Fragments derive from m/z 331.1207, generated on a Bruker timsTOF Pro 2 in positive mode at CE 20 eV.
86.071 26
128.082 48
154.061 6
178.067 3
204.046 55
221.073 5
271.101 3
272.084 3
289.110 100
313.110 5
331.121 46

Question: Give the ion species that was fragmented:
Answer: [M+H]+
Question: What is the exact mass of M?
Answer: 330.1128
Question: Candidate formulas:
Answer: C16H15FN4O3 (+1.8 ppm), C10H17F3N4O5 (-5.1 ppm), C11H24ClN2O5P (+6.9 ppm); 66 CHNOPSFCl formulas within 10 ppm
Question: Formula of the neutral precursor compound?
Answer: C16H15FN4O3
Question: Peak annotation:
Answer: 313.110 C16H14FN4O2+, 289.110 C14H14FN4O2+, 154.061 C6H8N3O2+, 128.082 C5H10N3O+, 86.071 C3H8N3+
Question: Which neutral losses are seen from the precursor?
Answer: H2O (water) to 313.110, C2H2O (ketene) to 289.110
Question: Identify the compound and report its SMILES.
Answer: O=C(C)NCCc1noc(Cc2coc(-c3ccc(F)cc3)n2)n1
Question: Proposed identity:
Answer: N-[2-(5-{[2-(4-fluorophenyl)-1,3-oxazol-4-yl]methyl}-1,2,4-oxadiazol-3-yl)ethyl]acetamide
